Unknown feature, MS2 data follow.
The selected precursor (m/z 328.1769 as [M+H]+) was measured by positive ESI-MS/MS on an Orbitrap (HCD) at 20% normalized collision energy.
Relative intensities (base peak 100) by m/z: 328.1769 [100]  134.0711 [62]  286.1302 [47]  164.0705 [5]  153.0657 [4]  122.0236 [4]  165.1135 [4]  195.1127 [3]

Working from [M+H]+: M = 328.1769 - 1.0073 = 327.1696 Da.
Searched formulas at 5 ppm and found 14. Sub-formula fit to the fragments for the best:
C17H21N5O2 +0.3 ppm, 100%
C12H22ClN9 +2.9 ppm, 97%
C14H22FN5O3 -3.2 ppm, 63%
C15H26N3O3P -4.8 ppm, 97%
The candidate C17H21N5O2 wins on explained fragment intensity; error +0.3 ppm, RDBE 10.
Fragment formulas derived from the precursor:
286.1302 C14H16N5O2+, loss of propene (C3H6)
165.1135 C8H13N4+, loss of C9H9NO2
164.0705 C9H10NO2+, loss of C8H12N4
153.0657 C7H9N2O2+, loss of C10H13N3
134.0711 C7H8N3+, loss of C10H14N2O2
122.0236 C6H4NO2+, loss of C11H18N4
Substructure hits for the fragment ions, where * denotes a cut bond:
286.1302 *Oc1ccc(C(=O)N(C)C2CN(c3cnccn3)C2)cn1
165.1135 *N(C)C1CN(c2cnccn2)C1
164.0705 *C(=O)c1ccc(OC(C)C)nc1
153.0657 *Oc1ccc(C(=O)N(*)C)cn1
Match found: C17H21N5O2 / CC(C)Oc1ccc(C(=O)N(C)C2CN(c3cnccn3)C2)cn1
